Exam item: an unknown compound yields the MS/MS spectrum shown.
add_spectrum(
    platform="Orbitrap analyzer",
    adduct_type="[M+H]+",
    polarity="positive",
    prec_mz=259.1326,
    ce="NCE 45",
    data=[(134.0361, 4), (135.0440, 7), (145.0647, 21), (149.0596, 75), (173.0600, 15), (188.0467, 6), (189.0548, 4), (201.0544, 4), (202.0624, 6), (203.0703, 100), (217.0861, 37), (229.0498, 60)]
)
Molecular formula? C16H18O3
Name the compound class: 1-benzopyrans
Groups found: methoxy, benzene ring
Structure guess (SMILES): C=CC(C)(C)c1c(OC)oc2cccc(C)c2c1=O
